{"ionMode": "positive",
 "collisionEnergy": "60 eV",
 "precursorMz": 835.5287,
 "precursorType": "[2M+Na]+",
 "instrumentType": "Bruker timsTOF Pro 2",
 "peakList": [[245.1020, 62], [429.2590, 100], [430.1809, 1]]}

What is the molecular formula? C20H34N6O3. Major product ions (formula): 429.2590 C20H34N6NaO3+.
